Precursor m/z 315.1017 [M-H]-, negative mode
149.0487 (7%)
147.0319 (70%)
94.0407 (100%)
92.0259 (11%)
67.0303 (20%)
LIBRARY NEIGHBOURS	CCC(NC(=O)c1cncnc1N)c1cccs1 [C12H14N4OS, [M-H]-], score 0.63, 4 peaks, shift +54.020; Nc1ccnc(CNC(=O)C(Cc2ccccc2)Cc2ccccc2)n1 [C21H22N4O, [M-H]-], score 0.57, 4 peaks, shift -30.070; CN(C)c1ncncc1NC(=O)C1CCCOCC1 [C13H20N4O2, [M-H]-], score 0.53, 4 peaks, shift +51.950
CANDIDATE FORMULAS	C16H17ClN4O (-0.4 ppm), C12H26FO2PS2 (-1.9 ppm), C17H12N6O (+5.4 ppm), C12H23Cl2FN2O2 (-9.8 ppm); 61 CHNOPSFCl formulas within 10 ppm
FORMULA	C16H17ClN4O
PRECURSOR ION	C16H16ClN4O-
SMILES	Nc1ncncc1C(=O)NCC1(c2ccc(Cl)cc2)CCC1
INSTRUMENT	Bruker timsTOF Pro 2
COLLISION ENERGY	60 eV
CCS	183.1
